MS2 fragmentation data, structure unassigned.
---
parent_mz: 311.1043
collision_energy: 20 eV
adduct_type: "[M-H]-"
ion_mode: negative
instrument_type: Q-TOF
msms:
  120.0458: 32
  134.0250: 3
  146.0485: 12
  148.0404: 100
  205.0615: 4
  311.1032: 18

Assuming [M-H]-, subtracting the adduct gives 311.1043 + 1.0073 = 312.1116 Da for the neutral.
Mass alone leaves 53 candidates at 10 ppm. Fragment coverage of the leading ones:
C10H16N8O2S -0.4 ppm, 100%
C17H16N2O4 +1.8 ppm, 100%
C14H17FN2O5 -1.8 ppm, 100%
Coverage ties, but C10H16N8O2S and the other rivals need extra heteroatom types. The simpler C17H16N2O4 is right (+1.8 ppm; RDBE 11).
Given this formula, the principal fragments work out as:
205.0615 C10H9N2O3-, loss of C7H6O
148.0404 C8H6NO2-, loss of C9H9NO2
146.0485 C8H6N2O-, loss of C9H9O3
120.0458 C7H6NO-, loss of C10H9NO3
Here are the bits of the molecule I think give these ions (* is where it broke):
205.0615 *CNC(=O)Cn1c(=O)oc2ccccc21
148.0404 *Cn1c(=O)oc2ccccc21
120.0458 *NCc1ccccc1O*
Answer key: N-[(2-methoxyphenyl)methyl]-2-(2-oxo-2,3-dihydro-1,3-benzoxazol-3-yl)acetamide (C17H16N2O4); SMILES COc1ccccc1CNC(=O)Cn1c(=O)oc2ccccc21
